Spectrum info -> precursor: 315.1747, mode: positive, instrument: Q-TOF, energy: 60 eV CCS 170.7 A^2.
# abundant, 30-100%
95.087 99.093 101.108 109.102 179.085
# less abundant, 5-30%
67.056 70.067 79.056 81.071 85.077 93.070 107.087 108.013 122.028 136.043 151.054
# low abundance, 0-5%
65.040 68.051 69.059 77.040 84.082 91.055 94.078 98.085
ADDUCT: [M+H]+
NEUTRAL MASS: 314.1664
FRAGMENTS: 109.102 C8H13+; 101.108 C5H13N2+; 99.093 C5H11N2+; 95.087 C7H11+; 81.071 C6H9+
FORMULA: C15H26N2O3S
GROUPS: amide; sulfonamide
SMILES: CS(=O)(=O)N1CCCN(C(=O)CC2CC3CCC2C3)CC1
